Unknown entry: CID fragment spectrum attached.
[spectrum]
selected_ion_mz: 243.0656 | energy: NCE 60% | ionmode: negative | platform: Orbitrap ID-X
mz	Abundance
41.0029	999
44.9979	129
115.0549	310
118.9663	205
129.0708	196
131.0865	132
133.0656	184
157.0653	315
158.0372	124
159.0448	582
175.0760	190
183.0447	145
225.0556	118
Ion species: [M-H]-. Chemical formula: C14H12O4. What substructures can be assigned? phenol; benzene ring. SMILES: Oc1cc(O)cc(C=Cc2ccc(O)cc2O)c1. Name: Oxyresveratrol. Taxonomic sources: Veratrum grandiflorum, Morus alba, Milicia excelsa, among others.
